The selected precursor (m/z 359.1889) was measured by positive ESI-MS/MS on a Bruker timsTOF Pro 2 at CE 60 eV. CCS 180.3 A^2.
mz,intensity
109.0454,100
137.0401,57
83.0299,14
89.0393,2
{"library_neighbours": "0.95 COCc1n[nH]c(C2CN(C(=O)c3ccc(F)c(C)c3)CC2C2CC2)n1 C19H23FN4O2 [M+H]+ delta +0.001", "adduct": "[M+H]+", "candidate_formulas": "C18H28ClFN2O2 (-2.0 ppm), C19H23FN4O2 (+3.1 ppm), C15H28F2O7 (+3.7 ppm), C11H27FN6O4S (+4.9 ppm), C10H27ClN8O4 (-7.7 ppm); 58 CHNOPSFCl formulas within 10 ppm", "formula": "C19H23FN4O2", "precursor_ion": "C19H24FN4O2+", "fragments": "137.0401 C8H6FO+, 109.0454 C7H6F+", "diagnostic_ions": "109.0454 = fluorobenzyl", "rdbe": "10", "groups": "amide; benzene ring; pyrimidine; aryl fluoride", "smiles": "CCOc1ccnc(N2CCCN(C(=O)c3ccc(F)cc3C)CC2)n1"}
